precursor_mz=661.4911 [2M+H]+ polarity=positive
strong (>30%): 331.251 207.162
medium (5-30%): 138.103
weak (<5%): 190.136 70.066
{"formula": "C19H30N4O", "precursor_ion": "C38H61N8O2+", "smiles": "O=C(C1CCCCCC1)N1CCCC1c1nnc2n1CCCCC2", "instrument": "Bruker timsTOF Pro 2", "collision_energy": "60 eV", "ccs": "262.3"}
